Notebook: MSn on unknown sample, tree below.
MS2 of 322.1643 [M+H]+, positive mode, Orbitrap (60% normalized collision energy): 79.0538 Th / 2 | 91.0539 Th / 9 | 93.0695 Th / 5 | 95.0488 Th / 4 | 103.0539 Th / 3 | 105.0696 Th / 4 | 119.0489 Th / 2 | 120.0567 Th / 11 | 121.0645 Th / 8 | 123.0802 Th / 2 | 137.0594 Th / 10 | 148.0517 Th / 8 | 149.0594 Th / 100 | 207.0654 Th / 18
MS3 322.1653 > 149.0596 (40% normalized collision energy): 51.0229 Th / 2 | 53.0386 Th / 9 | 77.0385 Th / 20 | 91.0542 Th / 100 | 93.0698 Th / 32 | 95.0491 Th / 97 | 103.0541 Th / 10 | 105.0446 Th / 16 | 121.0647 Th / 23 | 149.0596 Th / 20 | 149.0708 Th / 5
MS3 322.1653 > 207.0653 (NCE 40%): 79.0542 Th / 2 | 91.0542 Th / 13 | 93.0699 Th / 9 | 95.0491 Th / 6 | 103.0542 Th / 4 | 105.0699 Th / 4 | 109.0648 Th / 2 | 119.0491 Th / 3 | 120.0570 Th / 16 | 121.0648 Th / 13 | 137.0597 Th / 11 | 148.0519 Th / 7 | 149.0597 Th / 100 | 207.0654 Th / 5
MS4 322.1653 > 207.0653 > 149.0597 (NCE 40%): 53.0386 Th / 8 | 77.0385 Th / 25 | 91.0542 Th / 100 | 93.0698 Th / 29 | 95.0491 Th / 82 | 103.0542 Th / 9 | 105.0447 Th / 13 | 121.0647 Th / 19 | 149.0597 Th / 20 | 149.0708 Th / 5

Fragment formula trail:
C17H24NO5+ -(C8H15NO3)-> C9H9O2+
C17H24NO5+ -(C6H13NO)-> C11H11O4+ -(C2H2O2)-> C9H9O2+
- State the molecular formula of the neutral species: C17H23NO5
- Translate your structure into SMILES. c1(C)cc(C(=O)NC(C)C2CCCO2)cc(C)c1OCC(=O)O
